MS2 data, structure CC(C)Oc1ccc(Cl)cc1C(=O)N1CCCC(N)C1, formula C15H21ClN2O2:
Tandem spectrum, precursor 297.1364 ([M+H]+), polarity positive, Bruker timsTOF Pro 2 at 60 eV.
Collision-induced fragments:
n	mass/charge	Intensity
1	72.984	159
2	84.081	301
3	99.000	1000
4	126.995	616
5	154.990	857
6	179.026	60
